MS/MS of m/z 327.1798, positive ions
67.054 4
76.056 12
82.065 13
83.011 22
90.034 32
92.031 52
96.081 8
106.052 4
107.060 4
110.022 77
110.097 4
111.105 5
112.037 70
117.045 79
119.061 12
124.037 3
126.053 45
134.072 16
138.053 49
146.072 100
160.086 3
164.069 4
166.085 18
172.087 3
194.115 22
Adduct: [M+H]+
Formula: C16H21F3N4
Precursor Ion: C16H22F3N4+
Rdbe: 7
Smiles: Cc1ccc(NCCC2CCN(CC(F)(F)F)CC2)nc1C#N
Instrument: Bruker timsTOF Pro 2
Collision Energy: 60 eV
Ccs: 165.8
